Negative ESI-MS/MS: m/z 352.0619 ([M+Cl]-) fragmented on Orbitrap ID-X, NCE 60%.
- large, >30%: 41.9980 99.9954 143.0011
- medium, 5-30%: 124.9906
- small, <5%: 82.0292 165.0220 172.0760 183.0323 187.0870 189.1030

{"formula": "C16H16ClN3O2", "smiles": "O=C1CCC(NC(=O)c2cc(Cl)c[nH]2)C(c2ccccc2)N1"}
